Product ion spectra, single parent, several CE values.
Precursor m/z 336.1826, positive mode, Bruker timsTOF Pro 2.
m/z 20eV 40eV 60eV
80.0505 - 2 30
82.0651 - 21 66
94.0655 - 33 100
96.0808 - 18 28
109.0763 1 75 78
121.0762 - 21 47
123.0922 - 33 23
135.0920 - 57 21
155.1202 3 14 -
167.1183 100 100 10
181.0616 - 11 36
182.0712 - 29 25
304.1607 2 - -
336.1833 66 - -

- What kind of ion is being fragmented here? [M+H]+
- Annotated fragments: 182.0712 C11H8N3+, 155.1202 C8H15N2O+, 135.0920 C8H11N2+, 123.0922 C7H11N2+, 121.0762 C7H9N2+, 109.0763 C6H9N2+, 94.0655 C6H8N+, 80.0505 C5H6N+
- Which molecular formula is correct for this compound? C19H21N5O
- SMILES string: COCCn1nc(C)c(CNc2cc(C#N)nc3ccccc23)c1C
